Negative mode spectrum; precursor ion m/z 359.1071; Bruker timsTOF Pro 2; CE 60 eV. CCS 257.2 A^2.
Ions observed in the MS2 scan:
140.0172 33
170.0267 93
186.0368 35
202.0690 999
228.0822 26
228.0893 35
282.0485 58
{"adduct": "[M-H]-", "formula": "C18H20N2O4S", "smiles": "CC(C)c1ccc(-c2nc(C(=O)N3CCOCC3C(=O)O)cs2)cc1", "name": "4-{2-[4-(propan-2-yl)phenyl]-1,3-thiazole-4-carbonyl}morpholine-3-carboxylic acid"}
